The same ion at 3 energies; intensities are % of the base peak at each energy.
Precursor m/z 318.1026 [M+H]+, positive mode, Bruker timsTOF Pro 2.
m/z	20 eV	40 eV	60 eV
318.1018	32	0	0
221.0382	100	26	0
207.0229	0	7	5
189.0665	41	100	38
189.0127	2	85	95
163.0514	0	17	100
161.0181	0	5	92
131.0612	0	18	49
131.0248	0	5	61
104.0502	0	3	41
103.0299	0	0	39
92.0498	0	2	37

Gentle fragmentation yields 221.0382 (C10H9N2O2S+) as the main ion, while stronger fragmentation makes 163.0514 (C8H7N2O2+) the main ion.
Q: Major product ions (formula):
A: 221.0382 C10H9N2O2S+; 189.0665 C10H9N2O2+; 189.0127 C9H5N2OS+; 163.0514 C8H7N2O2+; 161.0181 C8H5N2S+; 131.0612 C8H7N2+; 131.0248 C7H3N2O+
Q: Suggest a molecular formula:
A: C14H15N5O2S
Q: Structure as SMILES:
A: CCn1cnnc1SCc1cn2cccc(C(=O)OC)c2n1
Q: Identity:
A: methyl 2-{[(4-ethyl-4H-1,2,4-triazol-3-yl)sulfanyl]methyl}imidazo[1,2-a]pyridine-8-carboxylate
